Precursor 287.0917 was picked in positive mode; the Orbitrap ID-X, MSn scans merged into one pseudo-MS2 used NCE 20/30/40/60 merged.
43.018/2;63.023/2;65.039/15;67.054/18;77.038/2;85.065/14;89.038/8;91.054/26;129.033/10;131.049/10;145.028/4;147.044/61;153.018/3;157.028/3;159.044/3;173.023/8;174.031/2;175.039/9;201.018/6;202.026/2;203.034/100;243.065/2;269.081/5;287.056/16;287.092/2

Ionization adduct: [M+H-H2O]+
What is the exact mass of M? 304.0947
Formula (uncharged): C16H16O6
Note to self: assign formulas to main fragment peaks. 203.034 C11H7O4+; 175.039 C10H7O3+; 85.065 C5H9O+; 67.054 C5H7+; 65.039 C5H5+
Neutral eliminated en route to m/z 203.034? C5H8O
What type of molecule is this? Coumarins and derivatives / Furanocoumarins
Natural-product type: Shikimates and Phenylpropanoids; Coumarins; Furocoumarins
Candidate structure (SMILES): CC(C)(O)C(O)COc1c2occc2cc2ccc(=O)oc12
Structure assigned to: Heraclenol
